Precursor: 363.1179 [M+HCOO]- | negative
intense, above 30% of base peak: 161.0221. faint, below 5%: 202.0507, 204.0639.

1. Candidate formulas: C14H17F3N2O3 (+1.8 ppm), C20H18N2S (+2.0 ppm), C14H20F2N2O2S (-5.2 ppm), C7H23ClN8S2 (+6.7 ppm); 55 CHNOPSFCl formulas within 10 ppm
2. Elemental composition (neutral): C14H17F3N2O3
3. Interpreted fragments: 161.0221 C7H4F3O-
4. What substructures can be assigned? urea; benzene ring; trifluoromethyl
5. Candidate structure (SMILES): O=C(NCCOc1ccc(C(F)(F)F)cc1)NC1CCOC1
6. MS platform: Bruker timsTOF Pro 2
7. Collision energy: 40 eV
8. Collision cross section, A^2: 185.2
